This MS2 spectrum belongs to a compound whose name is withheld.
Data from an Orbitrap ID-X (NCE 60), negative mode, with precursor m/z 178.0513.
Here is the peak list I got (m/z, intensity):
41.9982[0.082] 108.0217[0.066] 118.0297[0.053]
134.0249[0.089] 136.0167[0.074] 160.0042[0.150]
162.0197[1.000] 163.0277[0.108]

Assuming [M-H]-, what neutral mass results? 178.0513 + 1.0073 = 179.0586 Da.
At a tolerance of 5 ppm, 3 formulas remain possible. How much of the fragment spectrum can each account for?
C9H9NO3 +1.9 ppm, 86%
C7H11F2NS +3.1 ppm, 82%
C6H10FNO4 -4.5 ppm, 0%
Under C9H9NO3, m/z 134.0249 reads as C7H4NO2-; under C7H11F2NS it has no valid formula.
On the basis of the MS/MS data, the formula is C9H9NO3 (+1.9 ppm; 6 rings and double bonds).
Top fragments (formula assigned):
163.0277 C8H5NO3-, loss of a methyl radical (CH3)
162.0197 C8H4NO3-, loss of CH4
136.0167 C7H4O3-, loss of C2H4N
134.0249 C7H4NO2-, loss of C2H4O
118.0297 C7H4NO-, loss of C2H4O2
108.0217 C6H4O2-, loss of C3H4NO
41.9982 CNO-, loss of C8H8O2; cyanate
Which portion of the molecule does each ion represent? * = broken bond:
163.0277 *C1NC(=O)c2cc(O)cc(O)c21
162.0197 *C1NC(=O)c2cc(O)cc(O)c21
136.0167 *C(=O)c1cc(O)cc(O)c1*
108.0217 *c1cc(O)cc(O)c1*
These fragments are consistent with 4,6-Dihydroxy-3-methyl-2,3-dihydroisoindol-1-one, C9H9NO3 (CC1NC(=O)c2cc(O)cc(O)c21).
Which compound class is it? Isoindoles
